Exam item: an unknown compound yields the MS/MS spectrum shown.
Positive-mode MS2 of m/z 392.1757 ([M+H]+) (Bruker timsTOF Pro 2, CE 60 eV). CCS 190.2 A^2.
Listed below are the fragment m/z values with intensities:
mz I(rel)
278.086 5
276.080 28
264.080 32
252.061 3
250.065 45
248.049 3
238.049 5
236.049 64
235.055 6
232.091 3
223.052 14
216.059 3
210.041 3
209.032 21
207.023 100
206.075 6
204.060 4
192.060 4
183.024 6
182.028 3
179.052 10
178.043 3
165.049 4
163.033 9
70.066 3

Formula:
C18H25N5O3S
Structural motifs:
ester; amide; tertiary amine; aniline nitrogen; thiophene; pyrimidine
Annotation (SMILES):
CCOC(=O)c1sc2nc(C)nc(N3CCCN(CC(N)=O)CC3)c2c1C
